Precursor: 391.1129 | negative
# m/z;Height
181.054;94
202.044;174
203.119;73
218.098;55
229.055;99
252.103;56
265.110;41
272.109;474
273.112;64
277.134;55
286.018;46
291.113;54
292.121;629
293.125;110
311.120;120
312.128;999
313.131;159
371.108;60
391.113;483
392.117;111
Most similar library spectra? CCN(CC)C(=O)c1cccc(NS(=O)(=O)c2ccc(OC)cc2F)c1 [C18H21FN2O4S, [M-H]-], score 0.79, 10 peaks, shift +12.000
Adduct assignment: [M-H]-
What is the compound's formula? C19H21FN2O4S
Which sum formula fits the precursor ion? C19H20FN2O4S-
Formula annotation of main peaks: 371.108 C19H19N2O4S-, 286.018 C14H8NO4S-, 203.119 C12H15N2O-
Propose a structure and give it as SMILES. COc1ccc(S(=O)(=O)Nc2cccc(C(=O)N3CCCCC3)c2)c(F)c1
Instrument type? Bruker timsTOF Pro 2
Energy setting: 40 eV
Collision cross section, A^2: 191.1
